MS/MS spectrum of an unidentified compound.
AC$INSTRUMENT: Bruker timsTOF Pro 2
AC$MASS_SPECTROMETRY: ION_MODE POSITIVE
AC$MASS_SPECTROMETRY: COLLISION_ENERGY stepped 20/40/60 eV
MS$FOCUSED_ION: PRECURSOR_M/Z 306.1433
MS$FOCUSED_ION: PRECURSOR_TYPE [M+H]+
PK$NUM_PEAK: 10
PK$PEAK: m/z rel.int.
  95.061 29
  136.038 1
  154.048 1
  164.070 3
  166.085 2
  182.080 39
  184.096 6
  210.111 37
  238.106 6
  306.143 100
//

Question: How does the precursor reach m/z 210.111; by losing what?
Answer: C4H4N2O
Question: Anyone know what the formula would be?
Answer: C13H18F3N3O2
Question: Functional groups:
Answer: amide; alcohol; piperidine; pyrazole; trifluoromethyl
Question: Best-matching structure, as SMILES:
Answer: CC(C(=O)N1CCC(C(O)C(F)(F)F)CC1)n1cccn1
